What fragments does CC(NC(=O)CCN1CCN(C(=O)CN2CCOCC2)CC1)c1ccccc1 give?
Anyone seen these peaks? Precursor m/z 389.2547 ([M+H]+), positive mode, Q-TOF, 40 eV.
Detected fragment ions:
98.060 <24> C5H8NO+
100.076 <100> C5H10NO+
105.070 <3> C8H9+
126.055 <2> C6H8NO2+
226.155 <10> C11H20N3O2+
CCS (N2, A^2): 187.6
